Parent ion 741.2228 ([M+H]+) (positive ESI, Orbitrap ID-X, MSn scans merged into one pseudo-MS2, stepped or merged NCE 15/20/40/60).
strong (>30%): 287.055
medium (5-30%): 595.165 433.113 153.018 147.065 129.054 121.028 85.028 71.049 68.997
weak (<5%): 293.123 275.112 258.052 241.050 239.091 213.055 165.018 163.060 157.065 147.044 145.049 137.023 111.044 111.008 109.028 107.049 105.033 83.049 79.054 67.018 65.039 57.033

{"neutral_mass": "740.2164", "precursor_ion": "C33H41O19+", "fragments": "595.165 C27H31O15+, 433.113 C21H21O10+, 287.055 C15H11O6+, 153.018 C7H5O4+, 129.054 C6H9O3+, 121.028 C7H5O2+, 85.028 C4H5O2+, 71.049 C4H7O+", "neutral_losses": "C6H10O4 (an anhydro-deoxyhexose) to 595.165", "diagnostic_ions": "153.018 = flavonoid A-ring RDA ion (1,3A+)", "formula": "C33H40O19", "rdbe": "14", "class": "Flavonoids", "np_class": "Shikimates and Phenylpropanoids > Flavonoids", "groups": "phenol; alcohol; glycoside; benzene ring", "name": "Grosvenorine", "smiles": "CC1OC(Oc2c(-c3ccc(O)cc3)oc3cc(OC4OC(C)C(O)C(O)C4OC4OC(CO)C(O)C(O)C4O)cc(O)c3c2=O)C(O)C(O)C1O"}
